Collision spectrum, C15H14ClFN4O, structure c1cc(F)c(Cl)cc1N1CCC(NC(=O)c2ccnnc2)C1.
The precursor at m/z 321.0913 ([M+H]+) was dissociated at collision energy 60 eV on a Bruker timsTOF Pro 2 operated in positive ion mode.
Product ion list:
(108.9843,15%) C6H2Cl+, (122.0411,10%) C7H5FN+, (123.0485,9%) C7H6FN+, (128.9908,100%) C6H3ClF+, (135.0486,24%) C8H6FN+, (148.0567,17%) C9H7FN+, (156.0019,62%) C7H4ClFN+, (156.9972,29%), (158.0178,24%) C7H6ClFN+, (161.0643,24%) C10H8FN+, (162.0716,14%) C10H9FN+, (196.0335,10%) C10H8ClFN+
